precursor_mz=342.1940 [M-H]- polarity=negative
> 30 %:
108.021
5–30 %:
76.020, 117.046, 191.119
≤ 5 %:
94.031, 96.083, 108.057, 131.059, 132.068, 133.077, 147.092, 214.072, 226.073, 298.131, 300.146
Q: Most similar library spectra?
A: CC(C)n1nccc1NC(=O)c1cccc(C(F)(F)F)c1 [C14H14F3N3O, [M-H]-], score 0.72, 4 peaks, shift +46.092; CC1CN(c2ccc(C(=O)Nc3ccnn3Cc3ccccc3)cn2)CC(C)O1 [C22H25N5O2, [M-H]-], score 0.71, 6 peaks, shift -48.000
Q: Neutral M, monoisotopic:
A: 343.2008
Q: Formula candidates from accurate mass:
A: C18H25N5O2 (+1.3 ppm), C18H33NOS2 (+2.7 ppm), C13H31FN3O4P (-6.8 ppm), C13H23F2N9 (-9.2 ppm); 29 CHNOPSFCl formulas within 10 ppm
Q: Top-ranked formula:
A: C18H25N5O2
Q: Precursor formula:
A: C18H24N5O2-
Q: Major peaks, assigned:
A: 191.119 C11H15N2O-; 108.021 C4H2N3O-; 76.020 C5H2N-
Q: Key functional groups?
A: amide; pyridine; morpholine; pyrazole
Q: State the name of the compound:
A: 6-(2,6-dimethylmorpholin-4-yl)-N-[1-(propan-2-yl)-1H-pyrazol-5-yl]pyridine-3-carboxamide
Q: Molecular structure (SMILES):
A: CC1CN(c2ccc(C(=O)Nc3ccnn3C(C)C)cn2)CC(C)O1
Q: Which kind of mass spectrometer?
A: Bruker timsTOF Pro 2
Q: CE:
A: 60 eV
Q: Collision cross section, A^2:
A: 197.7
